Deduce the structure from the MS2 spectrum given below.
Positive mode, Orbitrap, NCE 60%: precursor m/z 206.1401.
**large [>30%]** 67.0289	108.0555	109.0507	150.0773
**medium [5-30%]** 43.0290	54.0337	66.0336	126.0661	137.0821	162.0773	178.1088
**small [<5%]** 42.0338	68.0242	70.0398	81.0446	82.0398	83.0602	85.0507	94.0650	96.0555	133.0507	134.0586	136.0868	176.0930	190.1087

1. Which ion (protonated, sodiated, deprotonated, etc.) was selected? [M+H]+
2. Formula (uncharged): C10H15N5
3. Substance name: trapidil
4. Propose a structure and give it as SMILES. CCN(CC)c1cc(C)nc2ncnn12
